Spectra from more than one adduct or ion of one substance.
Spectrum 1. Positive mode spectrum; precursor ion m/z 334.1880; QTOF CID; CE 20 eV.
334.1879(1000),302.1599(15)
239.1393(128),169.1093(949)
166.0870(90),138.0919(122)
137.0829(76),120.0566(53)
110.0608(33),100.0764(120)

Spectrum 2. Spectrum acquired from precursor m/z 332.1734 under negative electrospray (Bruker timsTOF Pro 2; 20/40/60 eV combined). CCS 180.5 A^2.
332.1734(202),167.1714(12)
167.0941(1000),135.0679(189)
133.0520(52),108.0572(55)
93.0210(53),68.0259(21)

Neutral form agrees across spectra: 333.1807 from 334.1880 as [M+H]+; 333.1807 from 332.1734 as [M-H]-.
Question: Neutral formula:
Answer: C16H23N5O3
Question: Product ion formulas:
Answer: from the [M-H]- precursor, 167.0941 C7H11N4O-; 135.0679 C6H7N4-; 133.0520 C6H5N4-; 108.0572 C5H6N3-; 93.0210 C3HN4-
Question: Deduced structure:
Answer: C(=O)(Cc1c(CC)noc1CC)N1CC(OC)CC1c1ncn[nH]1
